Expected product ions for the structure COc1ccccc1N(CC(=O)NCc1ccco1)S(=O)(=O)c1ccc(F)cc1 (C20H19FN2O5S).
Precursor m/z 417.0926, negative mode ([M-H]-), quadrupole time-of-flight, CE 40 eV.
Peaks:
strong (>30%): 95.0312 158.9923 174.0042 280.0447
medium (5-30%): 107.0384 200.0522 202.0875 265.0204 337.0608 337.0648 337.0720
weak (<5%): 107.0358 117.0438 187.0655
